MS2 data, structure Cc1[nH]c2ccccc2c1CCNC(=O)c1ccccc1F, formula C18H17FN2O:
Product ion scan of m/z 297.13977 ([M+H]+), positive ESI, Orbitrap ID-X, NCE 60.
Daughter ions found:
# STRONG (over 30%)
143.07306 [C10H9N+], 158.09662 [C11H12N+]
# MEDIUM (5 to 30%)
123.02406 [C7H4FO+]
# WEAK (up to 5%)
117.06984, 130.06517 [C9H8N+], 131.08559, 141.06998 [C11H9+], 157.08823 [C11H11N+]
